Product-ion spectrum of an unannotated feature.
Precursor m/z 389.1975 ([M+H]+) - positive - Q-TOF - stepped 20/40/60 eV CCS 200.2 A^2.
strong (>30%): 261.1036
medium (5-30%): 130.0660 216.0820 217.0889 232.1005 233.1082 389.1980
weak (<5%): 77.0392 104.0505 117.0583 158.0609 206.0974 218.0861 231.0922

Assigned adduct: [M+H]+. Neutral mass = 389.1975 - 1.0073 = 388.1902 Da.
Exam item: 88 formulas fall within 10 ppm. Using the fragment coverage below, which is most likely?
C14H26FN8O2P +0.5 ppm, 93%
C23H24N4O2 +0.8 ppm, 100%
C15H25F5N4O2 +1.2 ppm, 85%
C13H22F2N10O2 +1.8 ppm, 93%
C15H28N6O4S +2.4 ppm, 97%
Since C23H24N4O2 explains more fragment intensity than any rival, it was chosen (+0.8 ppm, RDBE 14).
Assigned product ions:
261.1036 C17H13N2O+, loss of C6H12N2O
233.1082 C16H13N2+, loss of C7H12N2O2
232.1005 C16H12N2+, loss of C7H13N2O2
218.0861 C15H10N2+, loss of C8H15N2O2
217.0889 C16H11N+, loss of C7H14N3O2
216.0820 C16H10N+, loss of C7H15N3O2
Annotation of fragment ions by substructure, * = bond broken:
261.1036 *C(=O)c1cn(-c2ccccc2)nc1-c1ccccc1C
233.1082 *c1cn(-c2ccccc2)nc1-c1ccccc1C
232.1005 *c1cn(-c2ccccc2)nc1-c1ccccc1C
218.0861 *c1ccccc1-c1nn(-c2ccccc2)cc1*
Record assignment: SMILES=Cc1ccccc1-c1nn(-c2ccccc2)cc1C(=O)NC1CCC(=O)N(C)C1; formula=C23H24N4O2
